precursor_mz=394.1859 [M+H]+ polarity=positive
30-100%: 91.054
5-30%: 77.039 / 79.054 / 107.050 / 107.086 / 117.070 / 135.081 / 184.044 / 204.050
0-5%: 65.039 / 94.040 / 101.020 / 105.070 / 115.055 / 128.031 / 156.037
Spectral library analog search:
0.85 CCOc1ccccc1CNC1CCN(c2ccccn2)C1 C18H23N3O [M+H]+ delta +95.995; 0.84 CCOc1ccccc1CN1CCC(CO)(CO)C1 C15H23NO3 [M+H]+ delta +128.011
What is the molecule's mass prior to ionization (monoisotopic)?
393.1776
Candidate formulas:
C19H22F3N5O (+2.5 ppm), C19H30F3NS2 (+3.7 ppm), C11H30ClFN7O3P (-8.7 ppm), C12H28N9O2PS (-9.7 ppm); 83 CHNOPSFCl formulas within 10 ppm
Which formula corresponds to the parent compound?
C19H22F3N5O
Give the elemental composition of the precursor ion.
C19H23F3N5O+
Annotate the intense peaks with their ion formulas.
204.050 C6H5F3N5+; 135.081 C9H11O+; 117.070 C9H9+; 107.086 C8H11+; 107.050 C7H7O+; 91.054 C7H7+; 79.054 C6H7+; 77.039 C6H5+
Substructures:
benzene ring; trifluoromethyl
Give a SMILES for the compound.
CCOc1ccccc1C(CC(C)C)Nc1ccc2nnc(C(F)(F)F)n2n1
Instrument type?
Bruker timsTOF Pro 2
Which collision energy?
60 eV
Collision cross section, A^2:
192.6
